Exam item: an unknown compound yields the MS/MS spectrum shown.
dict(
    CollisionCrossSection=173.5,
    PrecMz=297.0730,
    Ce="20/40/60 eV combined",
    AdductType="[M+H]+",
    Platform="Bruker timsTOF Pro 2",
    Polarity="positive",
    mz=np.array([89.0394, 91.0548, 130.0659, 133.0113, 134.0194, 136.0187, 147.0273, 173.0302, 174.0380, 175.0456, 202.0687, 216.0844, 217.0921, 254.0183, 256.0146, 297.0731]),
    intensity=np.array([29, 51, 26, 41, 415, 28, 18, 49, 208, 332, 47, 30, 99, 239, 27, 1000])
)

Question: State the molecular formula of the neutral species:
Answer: C13H16N2O2S2
Question: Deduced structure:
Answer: c1sc(CC(C)C)nc1-c1ccc(S(N)(=O)=O)cc1
